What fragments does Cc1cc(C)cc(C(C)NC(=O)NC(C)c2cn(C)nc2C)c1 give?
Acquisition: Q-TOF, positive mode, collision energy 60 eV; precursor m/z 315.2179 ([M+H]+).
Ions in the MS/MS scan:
67.0412; 11.3
70.0282; 20.3 C3H4NO+
80.0493; 9.5 C5H6N+
81.0568; 5.0
82.0649; 18.7
91.0545; 6.8 C7H7+
95.0605; 7.7 C5H7N2+
97.0761; 43.7 C5H9N2+
105.0701; 12.4 C8H9+
108.0682; 7.3 C6H8N2+
117.0699; 5.2 C9H9+
118.0772; 5.8 C9H10+
123.0921; 100.0 C7H11N2+
131.0855; 6.8 C10H11+
133.1016; 10.0 C10H13+
166.0978; 5.4 C8H12N3O+
Ion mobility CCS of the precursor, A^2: 179.3
